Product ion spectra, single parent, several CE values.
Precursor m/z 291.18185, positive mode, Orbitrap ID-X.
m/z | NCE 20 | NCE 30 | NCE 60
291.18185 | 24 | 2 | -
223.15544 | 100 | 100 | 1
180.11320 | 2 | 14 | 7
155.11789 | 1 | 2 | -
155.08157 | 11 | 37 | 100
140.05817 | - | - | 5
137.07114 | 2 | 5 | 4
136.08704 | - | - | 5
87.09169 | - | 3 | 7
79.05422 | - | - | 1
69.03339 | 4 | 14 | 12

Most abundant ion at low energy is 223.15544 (C11H19N4O+); at high energy it is 155.08157 (C7H11N2O2+).
adduct: [M+H]+
fragments: 223.15544 C11H19N4O+, 180.11320 C9H14N3O+, 155.08157 C7H11N2O2+, 69.03339 C4H5O+
formula: C15H22N4O2
smiles: CC(C)c1cc(C(=O)N2CCN(C(=O)C3CC3)CC2)n[nH]1
